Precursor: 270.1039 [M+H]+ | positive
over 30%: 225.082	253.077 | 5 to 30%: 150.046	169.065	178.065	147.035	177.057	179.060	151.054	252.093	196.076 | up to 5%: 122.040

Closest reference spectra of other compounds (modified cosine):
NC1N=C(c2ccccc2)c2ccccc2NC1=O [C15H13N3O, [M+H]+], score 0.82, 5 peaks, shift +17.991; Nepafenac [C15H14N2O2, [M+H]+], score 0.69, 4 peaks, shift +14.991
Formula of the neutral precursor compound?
C15H12FN3O
What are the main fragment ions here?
253.077 C15H10FN2O+; 225.082 C14H10FN2+; 178.065 C13H8N+
Tentative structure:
NC1N=C(c2ccccc2)c2cccc(F)c2NC1=O
Which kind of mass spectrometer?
Orbitrap ID-X, MSn scans merged into one pseudo-MS2
Collision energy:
merged NCE 15/20/40/60
